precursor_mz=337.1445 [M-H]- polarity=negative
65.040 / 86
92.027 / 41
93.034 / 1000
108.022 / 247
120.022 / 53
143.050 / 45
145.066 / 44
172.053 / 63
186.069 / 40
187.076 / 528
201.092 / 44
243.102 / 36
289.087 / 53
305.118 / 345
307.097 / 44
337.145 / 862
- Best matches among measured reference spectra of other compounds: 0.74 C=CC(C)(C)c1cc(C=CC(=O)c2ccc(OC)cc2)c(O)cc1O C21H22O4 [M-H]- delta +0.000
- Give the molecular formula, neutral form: C21H22O4
- What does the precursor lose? CH4O (methanol) to 305.118
- Assign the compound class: Linear 1,3-diarylpropanoids
- Pathway/superclass/class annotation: Shikimates and Phenylpropanoids > Flavonoids
- Which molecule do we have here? Licochalcone E
- Inferred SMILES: C=C(C)C(C)c1cc(C=CC(=O)c2ccc(O)cc2)c(OC)cc1O
- Dominant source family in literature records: Fabaceae
- Which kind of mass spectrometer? Orbitrap ID-X, MSn scans merged into one pseudo-MS2
- CE: NCE 20/40/45/60 merged
